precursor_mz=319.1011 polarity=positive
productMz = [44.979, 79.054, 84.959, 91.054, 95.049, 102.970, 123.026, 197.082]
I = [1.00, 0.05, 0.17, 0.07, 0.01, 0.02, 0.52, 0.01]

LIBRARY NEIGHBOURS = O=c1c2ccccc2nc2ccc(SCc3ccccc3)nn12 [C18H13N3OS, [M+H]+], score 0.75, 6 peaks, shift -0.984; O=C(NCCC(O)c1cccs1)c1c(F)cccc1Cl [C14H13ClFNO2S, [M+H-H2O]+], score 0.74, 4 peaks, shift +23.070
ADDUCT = [M+H]+
NEUTRAL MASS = 318.0939
FORMULA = C18H14N4S
FRAGMENTS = 123.026 C7H7S+, 91.054 C7H7+, 79.054 C6H7+, 44.979 CHS+
GROUPS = thioether; benzene ring
SMILES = c1ccc(CSc2ccc3nnc(-c4ccccc4)n3n2)cc1
INSTRUMENT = Orbitrap ID-X
COLLISION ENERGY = NCE 60%
